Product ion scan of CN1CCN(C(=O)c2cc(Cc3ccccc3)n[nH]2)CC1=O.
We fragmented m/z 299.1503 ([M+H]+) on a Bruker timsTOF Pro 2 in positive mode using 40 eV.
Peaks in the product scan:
LARGE: 185.071,79.018 | MEDIUM: 242.129,228.113,184.087,107.024
